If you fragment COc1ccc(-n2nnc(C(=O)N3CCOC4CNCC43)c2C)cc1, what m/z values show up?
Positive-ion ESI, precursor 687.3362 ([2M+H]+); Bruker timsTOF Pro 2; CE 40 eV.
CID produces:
111.0563 3 C5H7N2O+, 155.0820 2 C7H11N2O2+, 162.0928 3, 188.0714 11, 344.1727 100 C17H22N5O3+
Collision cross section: 264.0
